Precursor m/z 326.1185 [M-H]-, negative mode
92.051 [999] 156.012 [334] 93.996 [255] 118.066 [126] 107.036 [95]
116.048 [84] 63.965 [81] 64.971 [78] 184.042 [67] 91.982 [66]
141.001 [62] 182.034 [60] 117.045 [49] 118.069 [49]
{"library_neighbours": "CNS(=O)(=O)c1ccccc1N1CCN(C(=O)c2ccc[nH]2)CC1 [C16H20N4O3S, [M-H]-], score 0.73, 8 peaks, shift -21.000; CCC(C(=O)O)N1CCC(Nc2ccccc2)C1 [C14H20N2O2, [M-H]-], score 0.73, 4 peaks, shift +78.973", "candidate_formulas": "C14H21N3O4S (+1.5 ppm), C15H17N7S (-2.6 ppm), C19H18FNO3 (-4.0 ppm), C11H20ClF2N5O2 (-4.8 ppm), C14H18FN3O5 (+8.3 ppm); 50 CHNOPSFCl formulas within 10 ppm", "formula": "C14H21N3O4S", "rdbe": "6", "groups": "carboxylic acid; tertiary amine; aniline nitrogen; sulfonamide; benzene ring; piperazine", "smiles": "CNS(=O)(=O)c1ccccc1N1CCN(C(C)C(=O)O)CC1", "instrument": "Bruker timsTOF Pro 2", "collision_energy": "60 eV", "ccs": "171.7"}
